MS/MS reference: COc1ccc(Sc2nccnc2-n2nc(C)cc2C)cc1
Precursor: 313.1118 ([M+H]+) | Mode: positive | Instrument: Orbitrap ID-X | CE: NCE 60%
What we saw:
42.0338 68
68.0493 75
83.9901 274
95.0602 37 C5H7N2+
111.0009 221 C4H3N2S+
120.0553 74
123.0009 41
132.0555 37
137.0166 104
138.0118 60
146.0711 56
147.0788 68
149.0165 41
152.0274 38
164.0274 769
172.0742 54 C9H8N4+
178.0431 133
188.0274 90 C9H6N3S+
190.0305 58 C8H6N4S+
205.0541 999 C9H9N4S+
